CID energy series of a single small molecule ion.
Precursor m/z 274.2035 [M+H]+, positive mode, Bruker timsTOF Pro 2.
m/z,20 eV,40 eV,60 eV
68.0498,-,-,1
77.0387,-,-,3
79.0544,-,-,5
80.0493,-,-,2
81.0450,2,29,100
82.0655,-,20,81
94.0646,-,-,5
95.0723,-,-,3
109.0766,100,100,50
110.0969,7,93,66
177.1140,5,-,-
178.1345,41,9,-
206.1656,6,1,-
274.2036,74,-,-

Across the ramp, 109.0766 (C6H9N2+) is the base peak at the low end and 81.0450 (C4H5N2+) at the high end.
Annotate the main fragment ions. 178.1345 C10H16N3+, 110.0969 C7H12N+, 109.0766 C6H9N2+, 82.0655 C5H8N+, 81.0450 C4H5N2+. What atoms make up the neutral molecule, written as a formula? C15H23N5. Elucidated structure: CCn1ccnc1CN1CCCCC1Cn1cccn1.
